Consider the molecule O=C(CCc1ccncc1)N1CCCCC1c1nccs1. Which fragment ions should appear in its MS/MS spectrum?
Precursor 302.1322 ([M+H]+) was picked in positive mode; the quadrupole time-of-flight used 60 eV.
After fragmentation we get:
(77.040,9) (C6H5+)
(78.036,7)
(79.055,4)
(80.050,3) (C5H6N+)
(84.082,28) (C5H10N+)
(86.007,12) (C3H4NS+)
(106.066,100) (C7H8N+)
(134.061,4) (C8H8NO+)
